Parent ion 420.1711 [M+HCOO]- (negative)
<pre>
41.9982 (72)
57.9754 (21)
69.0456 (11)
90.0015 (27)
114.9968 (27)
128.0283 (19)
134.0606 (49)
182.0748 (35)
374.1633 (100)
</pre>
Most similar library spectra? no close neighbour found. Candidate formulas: C18H25N5O2S (0.0 ppm), C16H27FN3O4P (+1.5 ppm), C26H21N3 (-1.7 ppm), C12H31Cl2N7S (-2.6 ppm), C15H23F6N3O (-4.4 ppm); 35 CHNOPSFCl formulas within 5 ppm. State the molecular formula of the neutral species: C18H25N5O2S. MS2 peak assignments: 134.0606 C8H8NO-; 128.0283 C4H6N3S-; 90.0015 C2H4NOS-; 41.9982 CNO-. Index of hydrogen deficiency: 9. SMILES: CCn1c(SCC(N)=O)nnc1C(NC(=O)c1cccc(C)c1)C(C)C. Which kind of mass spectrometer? Orbitrap ID-X, MSn scans merged into one pseudo-MS2. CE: NCE 15/20/40/60 merged.
